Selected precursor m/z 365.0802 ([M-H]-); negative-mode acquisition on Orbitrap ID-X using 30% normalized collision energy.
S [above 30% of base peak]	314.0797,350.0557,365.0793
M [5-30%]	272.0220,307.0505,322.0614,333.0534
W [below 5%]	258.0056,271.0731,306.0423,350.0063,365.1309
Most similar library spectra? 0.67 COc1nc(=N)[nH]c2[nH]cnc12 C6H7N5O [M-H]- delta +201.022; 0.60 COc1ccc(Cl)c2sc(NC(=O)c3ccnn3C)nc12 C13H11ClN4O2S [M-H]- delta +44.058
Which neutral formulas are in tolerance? C9H13ClF2N10O2 (-1.3 ppm), C12H12ClFN10O (+1.8 ppm), C19H15ClN4O2 (-2.4 ppm), C12H14N8O4S (+4.4 ppm), C15H11ClN10 (+4.9 ppm); 76 CHNOPSFCl formulas within 5 ppm
Top-ranked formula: C19H15ClN4O2
What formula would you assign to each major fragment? 350.0557 C18H11ClN4O2-, 333.0534 C18H10ClN4O-, 314.0797 C18H10N4O2-
So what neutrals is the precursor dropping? CH3 (a methyl radical) to 350.0557; CH4O (methanol) to 333.0534
Based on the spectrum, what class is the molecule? Pyridoindoles
Detected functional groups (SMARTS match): amide; methoxy; benzene ring; pyridine; indole; aryl chloride
Predicted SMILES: COc1c(Cl)cc2c([nH]c3cnccc32)c1NC(=O)c1cccnc1C
